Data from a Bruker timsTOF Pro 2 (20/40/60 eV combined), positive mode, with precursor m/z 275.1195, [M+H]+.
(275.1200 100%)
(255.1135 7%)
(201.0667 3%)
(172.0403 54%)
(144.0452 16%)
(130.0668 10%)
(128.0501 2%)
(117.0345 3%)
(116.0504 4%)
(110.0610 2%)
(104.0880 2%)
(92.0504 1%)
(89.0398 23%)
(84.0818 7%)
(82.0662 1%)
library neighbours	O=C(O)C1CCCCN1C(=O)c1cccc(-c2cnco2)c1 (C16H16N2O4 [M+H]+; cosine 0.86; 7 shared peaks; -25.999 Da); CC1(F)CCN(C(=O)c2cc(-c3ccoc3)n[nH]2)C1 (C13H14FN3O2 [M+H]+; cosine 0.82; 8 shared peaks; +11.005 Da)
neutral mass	274.1118
candidate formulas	C8H15FN8S (-0.8 ppm), C10H18F4N2S (-1.7 ppm), C15H15FN2O2 (+1.7 ppm), C7H19FN4O4S (+4.1 ppm); 25 CHNOPSFCl formulas within 10 ppm
formula	C15H15FN2O2
fragments	255.1135 C15H15N2O2+; 201.0667 C11H9N2O2+; 172.0403 C10H6NO2+; 130.0668 C6H9FNO+; 116.0504 C5H7FNO+; 84.0818 C5H10N+
neutral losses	FH (hydrogen fluoride) to 255.1135
rdbe	9
groups	amide; benzene ring; pyridine; piperidine
smiles	O=C(c1c[nH]c(=O)c2ccccc12)N1CCCC(F)C1
name	4-(3-fluoropiperidine-1-carbonyl)-1,2-dihydroisoquinolin-1-one
